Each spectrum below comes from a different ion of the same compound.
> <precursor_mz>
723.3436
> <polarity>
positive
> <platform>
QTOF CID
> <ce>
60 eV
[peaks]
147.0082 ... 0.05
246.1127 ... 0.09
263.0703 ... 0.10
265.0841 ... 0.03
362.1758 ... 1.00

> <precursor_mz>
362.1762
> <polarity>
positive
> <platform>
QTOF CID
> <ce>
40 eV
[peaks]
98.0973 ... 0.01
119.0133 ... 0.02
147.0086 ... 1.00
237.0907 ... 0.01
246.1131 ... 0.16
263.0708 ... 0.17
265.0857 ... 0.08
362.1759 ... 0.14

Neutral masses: 361.1682 from 723.3436 as [2M+H]+, 361.1689 from 362.1762 as [M+H]+.
Elemental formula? C23H23NO3. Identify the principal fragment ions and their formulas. from the [M+H]+ precursor, 265.0857 C17H13O3+; 263.0708 C17H11O3+. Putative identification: 3-methyl-8-(4-methylpiperidine-1-carbonyl)-2-phenyl-4H-chromen-4-one. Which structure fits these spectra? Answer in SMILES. c1ccc2c(=O)c(C)c(-c3ccccc3)oc2c1C(=O)N1CCC(C)CC1.
